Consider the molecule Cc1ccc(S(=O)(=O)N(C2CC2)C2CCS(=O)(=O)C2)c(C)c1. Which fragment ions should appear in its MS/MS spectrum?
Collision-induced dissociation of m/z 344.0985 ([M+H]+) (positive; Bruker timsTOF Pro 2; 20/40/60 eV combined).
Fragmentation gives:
{77.0390:0.17; 79.0545:0.19; 82.0653:0.06; 103.0547:0.13; 105.0702:1.00; 169.0324:0.42; 174.0588:0.14; 281.0955:0.03}
